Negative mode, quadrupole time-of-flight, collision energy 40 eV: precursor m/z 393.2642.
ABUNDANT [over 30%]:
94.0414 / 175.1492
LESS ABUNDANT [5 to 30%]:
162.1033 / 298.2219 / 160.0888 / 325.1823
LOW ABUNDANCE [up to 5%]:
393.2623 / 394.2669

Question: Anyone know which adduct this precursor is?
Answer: [M-H]-
Question: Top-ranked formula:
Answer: C24H34N4O
Question: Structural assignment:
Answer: C(=O)(NCCc1c(C)cc(C(C)(C)C)cc1C)C1CCN(c2cnccn2)CC1
